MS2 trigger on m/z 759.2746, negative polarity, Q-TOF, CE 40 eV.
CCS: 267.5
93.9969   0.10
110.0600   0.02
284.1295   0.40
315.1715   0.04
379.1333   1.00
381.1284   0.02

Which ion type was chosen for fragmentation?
[2M-H]-
What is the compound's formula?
C18H24N2O5S
Product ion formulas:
379.1333 C18H23N2O5S-; 284.1295 C17H18NO3-; 93.9969 CH4NO2S-
Key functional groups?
amide; sulfonamide; benzene ring; furan
Resolved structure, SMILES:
CCCOc1ccc(CNC(=O)c2cc(S(=O)(=O)NC)oc2C)c(C)c1
